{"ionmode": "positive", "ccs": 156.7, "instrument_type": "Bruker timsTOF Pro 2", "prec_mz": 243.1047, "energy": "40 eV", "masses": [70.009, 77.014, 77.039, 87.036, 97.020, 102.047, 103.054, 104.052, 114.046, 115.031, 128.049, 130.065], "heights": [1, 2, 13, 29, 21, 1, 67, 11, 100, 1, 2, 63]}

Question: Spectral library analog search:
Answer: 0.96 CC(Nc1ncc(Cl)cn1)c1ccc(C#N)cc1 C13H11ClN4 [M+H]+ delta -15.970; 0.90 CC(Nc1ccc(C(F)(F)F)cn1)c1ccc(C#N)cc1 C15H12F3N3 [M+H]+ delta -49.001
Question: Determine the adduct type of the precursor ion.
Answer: [M+H]+
Question: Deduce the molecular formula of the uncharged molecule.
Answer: C13H11FN4
Question: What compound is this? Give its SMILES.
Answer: CC(Nc1ncc(F)cn1)c1ccc(C#N)cc1
